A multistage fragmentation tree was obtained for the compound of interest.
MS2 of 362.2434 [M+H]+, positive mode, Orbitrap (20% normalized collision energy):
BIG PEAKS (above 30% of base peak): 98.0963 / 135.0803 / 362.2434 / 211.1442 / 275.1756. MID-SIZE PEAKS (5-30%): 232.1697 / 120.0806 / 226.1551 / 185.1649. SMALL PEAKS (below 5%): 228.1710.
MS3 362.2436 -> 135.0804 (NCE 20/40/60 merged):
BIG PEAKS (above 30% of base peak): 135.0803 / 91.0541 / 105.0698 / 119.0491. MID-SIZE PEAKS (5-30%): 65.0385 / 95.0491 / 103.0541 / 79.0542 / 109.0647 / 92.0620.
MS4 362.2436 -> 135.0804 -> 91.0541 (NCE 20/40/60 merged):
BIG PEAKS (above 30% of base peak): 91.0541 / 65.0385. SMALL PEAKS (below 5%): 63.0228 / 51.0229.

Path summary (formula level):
C20H32N3O3+ -(C11H21N3O2)-> C9H11O+ -(C2H4O)-> C7H7+
Formula	C20H31N3O3
Smiles	COCc1ccc(CNC(=O)N2CCC(CN3CCOCC3)CC2)cc1
Name	N-{[4-(methoxymethyl)phenyl]methyl}-4-[(morpholin-4-yl)methyl]piperidine-1-carboxamide
